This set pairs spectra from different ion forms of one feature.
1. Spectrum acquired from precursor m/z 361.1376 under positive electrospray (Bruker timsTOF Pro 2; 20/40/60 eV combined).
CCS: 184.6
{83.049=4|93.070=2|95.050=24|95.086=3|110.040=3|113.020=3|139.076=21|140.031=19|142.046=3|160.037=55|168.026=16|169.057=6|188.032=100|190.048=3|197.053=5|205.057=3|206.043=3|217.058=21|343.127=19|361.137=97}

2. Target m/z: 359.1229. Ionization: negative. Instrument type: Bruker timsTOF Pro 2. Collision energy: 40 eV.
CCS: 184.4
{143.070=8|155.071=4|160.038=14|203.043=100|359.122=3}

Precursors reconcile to 360.1303 from 361.1376 as [M+H]+; 360.1302 from 359.1229 as [M-H]-.
Question: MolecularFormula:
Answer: C16H19F3N2O4
Question: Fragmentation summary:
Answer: from the [M-H]- precursor, 203.043 C8H6F3N2O-; 160.038 C7H5F3N-; 155.071 C8H11O3-; 143.070 C7H11O3-
Question: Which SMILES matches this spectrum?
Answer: Cc1nc(C(F)(F)F)ccc1C(=O)NCC(C(=O)O)C1CCOCC1
